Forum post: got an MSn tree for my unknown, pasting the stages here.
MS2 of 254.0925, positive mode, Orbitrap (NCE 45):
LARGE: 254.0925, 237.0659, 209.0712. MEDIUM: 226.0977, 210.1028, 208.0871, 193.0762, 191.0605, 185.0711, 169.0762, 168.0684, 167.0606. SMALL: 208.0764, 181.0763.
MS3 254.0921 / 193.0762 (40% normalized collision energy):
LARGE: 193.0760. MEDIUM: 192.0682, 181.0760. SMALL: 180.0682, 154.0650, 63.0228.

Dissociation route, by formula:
C14H12N3O2+, minus CH3NO2 gives C13H9N2+
1. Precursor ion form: [M+H]+
2. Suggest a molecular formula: C14H11N3O2
3. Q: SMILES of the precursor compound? c1cccc(-n2nc(C)c3cc(C(=O)O)cnc32)c1
